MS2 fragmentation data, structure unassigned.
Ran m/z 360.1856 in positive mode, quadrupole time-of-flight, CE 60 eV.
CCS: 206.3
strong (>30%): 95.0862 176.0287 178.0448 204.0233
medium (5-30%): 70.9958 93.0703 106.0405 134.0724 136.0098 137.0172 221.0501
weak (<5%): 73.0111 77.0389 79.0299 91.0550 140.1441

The [M+H]+ assignment implies a neutral mass of 360.1856 - 1.0073 = 359.1783 Da.
Accurate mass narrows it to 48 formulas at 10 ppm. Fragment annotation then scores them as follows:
C13H28F2N3O4P -0.6 ppm, 63%
C12H24F3N5O4 +0.8 ppm, 79%
C18H25N5OS +1.0 ppm, 94%
C16H30N3O2PS -3.7 ppm, 46%
C15H23F2N5O3 +4.0 ppm, 65%
On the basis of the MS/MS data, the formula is C18H25N5OS (+1.0 ppm; 9 rings and double bonds).
So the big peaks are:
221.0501 C9H9N4OS+, loss of C9H17N
204.0233 C9H6N3OS+, loss of C9H20N2
178.0448 C8H8N3S+, loss of C10H18N2O
176.0287 C8H6N3S+, loss of C10H20N2O
137.0172 C6H5N2S+, loss of C12H21N3O
136.0098 C6H4N2S+, loss of C12H22N3O
95.0862 C7H11+, loss of C11H15N5OS
93.0703 C7H9+, loss of C11H17N5OS
91.0550 C7H7+, loss of C11H19N5OS
This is N-{4-[(dimethylamino)methyl]cyclohexyl}-4-methyl-2-(pyrimidin-2-yl)-1,3-thiazole-5-carboxamide (C18H25N5OS): Cc1nc(-c2ncccn2)sc1C(=O)NC1CCC(CN(C)C)CC1
Mirror-image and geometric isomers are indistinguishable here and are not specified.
